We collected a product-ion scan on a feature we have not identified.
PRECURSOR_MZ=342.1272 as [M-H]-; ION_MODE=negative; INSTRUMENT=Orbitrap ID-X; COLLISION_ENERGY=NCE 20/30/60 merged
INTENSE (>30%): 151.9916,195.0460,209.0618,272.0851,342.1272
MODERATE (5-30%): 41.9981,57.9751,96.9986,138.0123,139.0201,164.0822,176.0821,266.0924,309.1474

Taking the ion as [M-H]-, the neutral mass is 342.1272 + 1.0073 = 343.1345 Da.
31 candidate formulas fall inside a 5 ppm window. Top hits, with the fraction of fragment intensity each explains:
C11H18FN9OS +1.7 ppm, 97%
C18H21N3O2S -2.8 ppm, 100%
C9H20F2N7O3P +3.3 ppm, 90%
C18H18FN3O3 +3.7 ppm, 92%
Fragment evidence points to C18H21N3O2S; deviation -2.8 ppm, 10 rings plus double bonds.
Top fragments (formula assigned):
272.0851 C14H14N3OS-, loss of C4H6O
164.0822 C8H10N3O-, loss of C10H10OS
151.9916 C5H2N3OS-, loss of C13H18O
138.0123 C5H4N3S-, loss of C13H16O2
41.9981 CNO-, loss of C17H20N2OS; cyanate
Likely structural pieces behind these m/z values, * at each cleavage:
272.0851 *Nc1ccc(SCC(=O)c2ccc(C)cc2C)nn1
164.0822 *c1ccc(NC(=O)C(C)C)nn1
151.9916 *Sc1ccc(NC(*)=O)nn1
138.0123 *CSc1ccc(N*)nn1
Identified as Cc1ccc(C(=O)CSc2ccc(NC(=O)C(C)C)nn2)c(C)c1 (molecular formula C18H21N3O2S).
